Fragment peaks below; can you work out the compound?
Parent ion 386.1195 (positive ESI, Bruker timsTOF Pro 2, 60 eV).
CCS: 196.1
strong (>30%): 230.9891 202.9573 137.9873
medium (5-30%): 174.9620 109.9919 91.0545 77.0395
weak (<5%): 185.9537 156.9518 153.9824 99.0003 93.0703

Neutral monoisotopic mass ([M+H]+): 386.1195 - 1.0073 = 385.1122 Da
Elemental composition C18H24ClNO4S (+2.0 ppm, RDBE 7), picked from 129 formulas within 10 ppm.
Interpretation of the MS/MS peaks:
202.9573 C7H4ClO3S+, loss of C11H21NO
185.9537 C7H3ClO2S+, loss of C11H22NO2
174.9620 C6H4ClO2S+, loss of C12H21NO2
91.0545 C7H7+, loss of C11H18ClNO4S
77.0395 C6H5+, loss of C12H20ClNO4S; phenyl
Fragment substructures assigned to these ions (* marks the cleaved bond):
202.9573 *C(=O)c1cc(S(*)(=O)=O)ccc1Cl
185.9537 *CS(=O)(=O)c1ccc(Cl)c(*)c1
174.9620 *c1cc(S(*)(=O)=O)ccc1Cl
Pretty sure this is Clc1ccc(S(=O)(=O)CC)cc1C(=O)N1CCC2(CC(OCC)C2)C1 - formula checks out as C18H24ClNO4S.
